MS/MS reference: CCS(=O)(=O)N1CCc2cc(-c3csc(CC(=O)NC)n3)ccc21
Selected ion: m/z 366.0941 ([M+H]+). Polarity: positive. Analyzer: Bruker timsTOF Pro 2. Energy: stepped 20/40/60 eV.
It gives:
**over 30%** 187.045,213.049,246.083,272.086,273.093,366.095
**5 to 30%** 147.027,172.022,173.030,186.038,215.044,241.044
**up to 5%** 130.066,146.019,228.072,307.058
